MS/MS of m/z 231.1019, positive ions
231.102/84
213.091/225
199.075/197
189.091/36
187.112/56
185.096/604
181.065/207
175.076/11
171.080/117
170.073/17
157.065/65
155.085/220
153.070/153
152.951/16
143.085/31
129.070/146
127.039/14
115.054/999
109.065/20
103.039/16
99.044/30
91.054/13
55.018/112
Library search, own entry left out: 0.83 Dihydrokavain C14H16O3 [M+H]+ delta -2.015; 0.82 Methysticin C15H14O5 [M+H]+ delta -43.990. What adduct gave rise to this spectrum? [M+H]+. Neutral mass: 230.0943. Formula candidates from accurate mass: C5H16FN4O3P (+0.9 ppm), C14H14O3 (+1.4 ppm), C7H14N6OS (-1.5 ppm); 7 CHNOPSFCl formulas within 5 ppm. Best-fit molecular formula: C14H14O3. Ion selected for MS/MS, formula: C14H15O3+. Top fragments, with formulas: 213.091 C14H13O2+; 199.075 C13H11O2+; 185.096 C13H13O+; 181.065 C13H9O+; 155.085 C12H11+; 153.070 C12H9+; 129.070 C10H9+; 115.054 C9H7+. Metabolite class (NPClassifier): Shikimates and Phenylpropanoids / Styrylpyrones / Kavalactones and derivatives. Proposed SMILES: COC1=CC(=O)OC(C=Cc2ccccc2)C1. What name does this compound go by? Kawain. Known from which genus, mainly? Piper. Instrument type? Orbitrap ID-X. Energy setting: NCE 15.
